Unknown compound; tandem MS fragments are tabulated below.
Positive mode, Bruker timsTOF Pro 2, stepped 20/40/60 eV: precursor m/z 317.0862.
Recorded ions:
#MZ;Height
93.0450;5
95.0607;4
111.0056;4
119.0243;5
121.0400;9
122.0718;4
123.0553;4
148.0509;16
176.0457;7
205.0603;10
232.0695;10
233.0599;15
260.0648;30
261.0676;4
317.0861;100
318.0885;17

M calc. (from [M+H]+): 317.0862 - 1.0073 = 316.0789 Da
Against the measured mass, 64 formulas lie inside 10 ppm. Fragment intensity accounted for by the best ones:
C13H15F2N2O3P +0.3 ppm, 85%
C14H15ClF2N2O2 -0.3 ppm, 85%
C12H11F3N4O3 +1.9 ppm, 85%
C7H15ClF2N8S -2.4 ppm, 82%
C8H10F2N10S +3.3 ppm, 79%
Candidate C12H11F3N4O3 preferred (+1.9 ppm, RDBE 8); candidates such as C13H15F2N2O3P achieve the same coverage only with more heteroatom kinds.
Taking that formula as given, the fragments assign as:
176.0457 C8H6N3O2+, loss of C4H6F3NO
148.0509 C7H6N3O+, loss of C5H6F3NO2
111.0056 C3H2F3O+, loss of C9H10N4O2
Structural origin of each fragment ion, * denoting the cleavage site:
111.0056 *C(=O)CC(F)(F)F
Hit: N-{1,3-dimethyl-2,4-dioxo-1H,2H,3H,4H-pyrido[2,3-d]pyrimidin-6-yl}-3,3,3-trifluoropropanamide, C12H11F3N4O3, c12cc(NC(=O)CC(F)(F)F)cnc1n(C)c(=O)n(C)c2=O
Be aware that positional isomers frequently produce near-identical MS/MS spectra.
